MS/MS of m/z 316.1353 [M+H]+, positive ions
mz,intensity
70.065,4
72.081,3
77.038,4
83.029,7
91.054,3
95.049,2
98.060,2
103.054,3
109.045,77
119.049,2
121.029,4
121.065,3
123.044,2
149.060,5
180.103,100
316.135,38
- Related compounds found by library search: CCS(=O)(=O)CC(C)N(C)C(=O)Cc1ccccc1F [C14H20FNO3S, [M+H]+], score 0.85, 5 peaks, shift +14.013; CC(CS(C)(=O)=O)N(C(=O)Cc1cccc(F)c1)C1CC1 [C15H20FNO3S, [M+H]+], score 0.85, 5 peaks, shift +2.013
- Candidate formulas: C18H18FNO3 (+3.0 ppm), C11H26NO5PS (+3.5 ppm), C10H17N7O5 (-3.5 ppm), C9H22ClN5O5 (-9.3 ppm); 42 CHNOPSFCl formulas within 10 ppm
- What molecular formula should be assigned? C18H18FNO3
- Fragment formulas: 149.060 C9H9O2+, 121.029 C7H5O2+, 109.045 C7H6F+
- Compute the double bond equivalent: 10
- Identify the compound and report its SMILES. CN(CC1COc2ccccc2O1)C(=O)Cc1cccc(F)c1
- Instrument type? Bruker timsTOF Pro 2
- CE: stepped 20/40/60 eV
- CCS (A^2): 167.4
